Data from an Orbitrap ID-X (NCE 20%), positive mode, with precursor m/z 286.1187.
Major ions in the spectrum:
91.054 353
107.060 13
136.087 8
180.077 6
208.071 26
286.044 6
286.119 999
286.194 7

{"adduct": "[M+H]+", "formula": "C15H15N3O3", "precursor_ion": "C15H16N3O3+", "fragments": "91.054 C7H7+", "diagnostic_ions": "91.054 = benzyl/tropylium", "groups": "carboxylic acid; amide; benzene ring", "smiles": "O=C(O)CCN(Cc1ccccc1)C(=O)c1ccnnc1"}
